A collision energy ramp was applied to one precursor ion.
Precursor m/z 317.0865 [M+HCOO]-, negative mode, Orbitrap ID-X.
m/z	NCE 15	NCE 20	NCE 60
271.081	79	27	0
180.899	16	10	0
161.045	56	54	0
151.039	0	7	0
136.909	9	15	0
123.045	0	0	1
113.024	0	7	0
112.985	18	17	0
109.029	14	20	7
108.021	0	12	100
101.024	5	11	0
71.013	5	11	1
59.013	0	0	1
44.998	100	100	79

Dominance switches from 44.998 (CHO2-) to 108.021 (C6H4O2-) across the collision energy range.
FRAGMENTS	271.081 C12H15O7-; 161.045 C6H9O5-; 109.029 C6H5O2-; 108.021 C6H4O2-; 101.024 C4H5O3-; 71.013 C3H3O2-; 44.998 CHO2-
FORMULA	C12H16O7
CLASS	Carbohydrates and carbohydrate conjugates
SMILES	OCC1OC(Oc2ccc(O)cc2)C(O)C(O)C1O
